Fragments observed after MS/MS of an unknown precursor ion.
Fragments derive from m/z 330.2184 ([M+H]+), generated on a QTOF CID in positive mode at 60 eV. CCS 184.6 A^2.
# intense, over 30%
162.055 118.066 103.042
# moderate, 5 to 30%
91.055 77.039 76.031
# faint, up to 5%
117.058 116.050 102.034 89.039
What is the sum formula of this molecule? C19H27N3O2. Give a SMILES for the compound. CN1CCN(Cc2ccc3c(c2)oc(=O)n3C)C2(CCCCC2)C1. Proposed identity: 3-methyl-6-({4-methyl-1,4-diazaspiro[5.5]undecan-1-yl}methyl)-2,3-dihydro-1,3-benzoxazol-2-one.
